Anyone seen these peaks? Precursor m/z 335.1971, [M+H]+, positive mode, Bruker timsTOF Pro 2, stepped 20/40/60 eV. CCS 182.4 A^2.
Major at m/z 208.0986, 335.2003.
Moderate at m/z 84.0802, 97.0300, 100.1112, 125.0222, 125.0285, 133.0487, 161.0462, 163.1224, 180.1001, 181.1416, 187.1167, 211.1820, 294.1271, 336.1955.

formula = C18H26N2O4
smiles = C1CCN(Cc2cc(=O)c(O)co2)CC1C(=O)N1CCCCCC1
name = 2-{[3-(azepane-1-carbonyl)piperidin-1-yl]methyl}-5-hydroxy-4H-pyran-4-one
